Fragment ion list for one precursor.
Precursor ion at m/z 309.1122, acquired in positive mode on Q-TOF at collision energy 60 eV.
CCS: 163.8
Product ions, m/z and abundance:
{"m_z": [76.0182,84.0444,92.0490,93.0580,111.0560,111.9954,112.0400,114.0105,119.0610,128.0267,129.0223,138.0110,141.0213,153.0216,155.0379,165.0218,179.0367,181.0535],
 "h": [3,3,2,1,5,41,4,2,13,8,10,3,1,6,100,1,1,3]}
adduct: [M+H]+
neutral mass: 308.1040
precursor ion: C14H18ClN4O2+
formula: C14H17ClN4O2
smiles: c1(Cl)ccc(N2CCN(C(=O)C3CCNC3=O)CC2)nc1
